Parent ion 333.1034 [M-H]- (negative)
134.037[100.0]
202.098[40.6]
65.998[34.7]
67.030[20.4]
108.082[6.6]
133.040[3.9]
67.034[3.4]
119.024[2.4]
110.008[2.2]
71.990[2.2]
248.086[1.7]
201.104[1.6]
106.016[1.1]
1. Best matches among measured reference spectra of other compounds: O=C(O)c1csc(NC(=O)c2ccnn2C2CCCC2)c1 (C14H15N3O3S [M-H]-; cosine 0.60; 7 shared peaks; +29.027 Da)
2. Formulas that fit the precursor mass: C15H18N4O3S (+2.1 ppm), C14H23ClN2O3S (-3.3 ppm), C13H20F5O2P (-4.3 ppm), C13H23ClF3O2P (+9.1 ppm), C12H14N8O4 (-9.4 ppm); 78 CHNOPSFCl formulas within 10 ppm
3. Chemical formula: C15H18N4O3S
4. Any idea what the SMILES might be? O=C(O)c1csc(CCNC(=O)c2ccnn2C2CCCC2)n1
5. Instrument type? Bruker timsTOF Pro 2
6. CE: 60 eV
7. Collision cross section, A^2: 182.5
